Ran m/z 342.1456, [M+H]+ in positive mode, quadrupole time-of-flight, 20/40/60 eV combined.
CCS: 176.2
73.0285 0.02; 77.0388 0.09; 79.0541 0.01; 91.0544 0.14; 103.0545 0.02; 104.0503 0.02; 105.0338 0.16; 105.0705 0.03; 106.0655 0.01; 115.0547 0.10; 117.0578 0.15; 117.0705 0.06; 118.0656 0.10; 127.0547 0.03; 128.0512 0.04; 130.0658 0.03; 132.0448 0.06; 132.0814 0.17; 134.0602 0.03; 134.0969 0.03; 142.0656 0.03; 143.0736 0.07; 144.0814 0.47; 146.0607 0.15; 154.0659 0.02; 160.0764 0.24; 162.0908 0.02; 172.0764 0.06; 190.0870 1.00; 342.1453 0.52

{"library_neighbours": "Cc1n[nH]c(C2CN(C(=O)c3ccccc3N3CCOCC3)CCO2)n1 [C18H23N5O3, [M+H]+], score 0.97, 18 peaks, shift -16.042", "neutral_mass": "341.1376", "candidate_formulas": "C18H19N3O4 (+2.2 ppm), C21H18F3N (-2.4 ppm), C23H19NO2 (-9.5 ppm); 55 CHNOPSFCl formulas within 10 ppm", "formula": "C18H19N3O4", "fragments": "190.0870 C11H12NO2+; 160.0764 C10H10NO+; 146.0607 C9H8NO+; 144.0814 C10H10N+; 132.0814 C9H10N+; 117.0578 C8H7N+; 105.0338 C7H5O+; 91.0544 C7H7+", "diagnostic_ions": "105.0338 = benzoyl; 91.0544 = benzyl/tropylium; 77.0388 = phenyl", "groups": "amide, aniline nitrogen, nitro, benzene ring, morpholine", "smiles": "O=C(NCc1ccccc1[N+](=O)[O-])c1ccccc1N1CCOCC1", "name": "2-(morpholin-4-yl)-N-[(2-nitrophenyl)methyl]benzamide"}
